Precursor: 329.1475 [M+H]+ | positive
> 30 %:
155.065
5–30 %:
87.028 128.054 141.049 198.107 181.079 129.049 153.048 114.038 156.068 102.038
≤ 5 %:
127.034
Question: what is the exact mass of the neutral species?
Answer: 328.1392
Question: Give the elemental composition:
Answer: C14H24N4OS2
Question: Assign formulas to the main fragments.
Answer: 198.107 C9H16N3S+, 155.065 C7H11N2S+, 141.049 C6H9N2S+, 128.054 C6H10NS+, 87.028 C4H7S+
Question: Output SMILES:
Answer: CSCCC(N)C(=O)N1CCN(c2nc(C)c(C)s2)CC1
Question: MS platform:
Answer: Bruker timsTOF Pro 2
Question: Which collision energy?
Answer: 60 eV
